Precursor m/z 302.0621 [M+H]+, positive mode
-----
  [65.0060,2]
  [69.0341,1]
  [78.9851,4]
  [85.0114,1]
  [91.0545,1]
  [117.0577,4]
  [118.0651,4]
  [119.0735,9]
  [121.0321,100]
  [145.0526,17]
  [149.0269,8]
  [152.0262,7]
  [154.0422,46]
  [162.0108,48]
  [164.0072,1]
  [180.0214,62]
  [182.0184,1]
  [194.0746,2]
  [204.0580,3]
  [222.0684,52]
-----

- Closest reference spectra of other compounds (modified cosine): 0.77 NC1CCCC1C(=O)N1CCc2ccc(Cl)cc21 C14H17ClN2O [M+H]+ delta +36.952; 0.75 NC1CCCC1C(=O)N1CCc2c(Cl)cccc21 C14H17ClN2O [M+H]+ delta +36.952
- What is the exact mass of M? 301.0539
- Formula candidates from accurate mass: C13H16ClNO3S (+2.9 ppm), C8H16NO9P (-4.8 ppm), C14H9ClFN5 (+5.9 ppm), C16H12FNO2S (-8.2 ppm); 52 CHNOPSFCl formulas within 10 ppm
- Formula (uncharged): C13H16ClNO3S
- Annotate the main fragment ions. 222.0684 C12H13ClNO+, 180.0214 C9H7ClNO+, 162.0108 C9H5ClN+, 154.0422 C8H9ClN+, 121.0321 C4H9O2S+
- Structure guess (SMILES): CS(=O)(=O)CCCC(=O)N1CCc2c(Cl)cccc21
- Instrument: Bruker timsTOF Pro 2
- CE: 40 eV
- Collision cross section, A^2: 165.3
